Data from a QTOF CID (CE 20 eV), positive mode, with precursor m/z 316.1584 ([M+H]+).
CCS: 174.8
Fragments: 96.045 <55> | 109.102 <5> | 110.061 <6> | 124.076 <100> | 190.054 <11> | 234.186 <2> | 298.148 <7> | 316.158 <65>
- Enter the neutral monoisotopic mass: 315.1504
- Composition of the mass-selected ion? C15H26NO4S+
- Assigned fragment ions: 298.148 C15H24NO3S+, 190.054 C7H12NO3S+, 124.076 C7H10NO+, 110.061 C6H8NO+, 96.045 C5H6NO+
- Calculated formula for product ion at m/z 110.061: C6H8NO+
- Identify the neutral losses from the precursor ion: H2O (water) to 298.148
- Proposed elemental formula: C15H25NO4S
- Number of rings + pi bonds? 4
- Structural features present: sulfone; alcohol
- Structural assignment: CCc1noc(C)c1CS(=O)(=O)CC1(O)CCC(C)CC1
